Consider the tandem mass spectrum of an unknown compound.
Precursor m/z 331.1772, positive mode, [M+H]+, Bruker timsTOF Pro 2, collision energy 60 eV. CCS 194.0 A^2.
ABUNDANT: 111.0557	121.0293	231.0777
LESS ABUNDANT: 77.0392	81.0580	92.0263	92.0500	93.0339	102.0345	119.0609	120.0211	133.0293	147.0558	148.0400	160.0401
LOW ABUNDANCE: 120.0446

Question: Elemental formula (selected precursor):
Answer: C17H23N4O3+
Question: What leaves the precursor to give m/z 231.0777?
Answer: C5H12N2
Question: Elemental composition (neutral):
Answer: C17H22N4O3
Question: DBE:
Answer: 9
Question: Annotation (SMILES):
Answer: NC(CNC(=O)c1ccc(OCc2noc(CC)n2)cc1)C1CC1
